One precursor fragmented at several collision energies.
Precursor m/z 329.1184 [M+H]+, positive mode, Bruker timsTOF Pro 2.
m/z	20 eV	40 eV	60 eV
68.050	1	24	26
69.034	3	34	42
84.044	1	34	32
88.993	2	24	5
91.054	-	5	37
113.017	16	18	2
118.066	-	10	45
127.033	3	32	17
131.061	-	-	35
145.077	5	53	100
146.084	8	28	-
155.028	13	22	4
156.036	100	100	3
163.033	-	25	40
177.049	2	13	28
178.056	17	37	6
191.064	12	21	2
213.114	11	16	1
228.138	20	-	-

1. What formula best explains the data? C15H16N6OS
2. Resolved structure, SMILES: S(Cc1nnc(C2CC2)o1)c1nnnn1-c1cc(C)ccc1C
